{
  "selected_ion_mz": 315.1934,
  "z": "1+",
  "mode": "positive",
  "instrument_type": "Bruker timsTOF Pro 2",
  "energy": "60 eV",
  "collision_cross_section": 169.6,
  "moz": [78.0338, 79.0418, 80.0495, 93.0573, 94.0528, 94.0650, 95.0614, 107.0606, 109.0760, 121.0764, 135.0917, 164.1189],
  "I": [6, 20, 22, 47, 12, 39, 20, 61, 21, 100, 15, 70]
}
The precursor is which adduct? [M+H]+
Formula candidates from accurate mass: C8H24ClFN10 (+1.0 ppm), C16H22N6O (+2.0 ppm), C15H26N2O5 (+6.2 ppm), C10H27ClN6O3 (+8.9 ppm); 23 CHNOPSFCl formulas within 10 ppm
So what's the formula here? C16H22N6O
Fragment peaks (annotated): 164.1189 C9H14N3+; 121.0764 C7H9N2+; 109.0760 C6H9N2+; 107.0606 C6H7N2+; 95.0614 C5H7N2+; 94.0650 C6H8N+; 93.0573 C6H7N+; 80.0495 C5H6N+
What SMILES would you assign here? Cn1cc(CCNC(=O)N2CCN(c3ccncc3)CC2)cn1
